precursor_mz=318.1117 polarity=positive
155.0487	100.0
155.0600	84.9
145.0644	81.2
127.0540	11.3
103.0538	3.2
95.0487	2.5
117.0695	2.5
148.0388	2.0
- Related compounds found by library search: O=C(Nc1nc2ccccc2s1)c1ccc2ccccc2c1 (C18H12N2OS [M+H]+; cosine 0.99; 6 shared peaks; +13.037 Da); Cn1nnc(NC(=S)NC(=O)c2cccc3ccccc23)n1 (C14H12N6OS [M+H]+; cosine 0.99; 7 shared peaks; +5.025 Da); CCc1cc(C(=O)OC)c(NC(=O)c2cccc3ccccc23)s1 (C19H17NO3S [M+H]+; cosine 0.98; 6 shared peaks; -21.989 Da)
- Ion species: [M+H]+
- State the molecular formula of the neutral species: C20H15NO3
- Fragment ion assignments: 155.0487 C11H7O+; 127.0540 C10H7+; 103.0538 C8H7+
- Which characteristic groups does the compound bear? lactam, ketone, alcohol, benzene ring
- Can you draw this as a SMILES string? c12ccccc1ccc(C(=O)CC1(O)C(=O)Nc3ccccc31)c2
- Name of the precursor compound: 3-hydroxy-3-[2-(2-naphthyl)-2-oxoethyl]-1,3-dihydro-2H-indol-2-one
- MS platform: Orbitrap ID-X
- CE: NCE 60
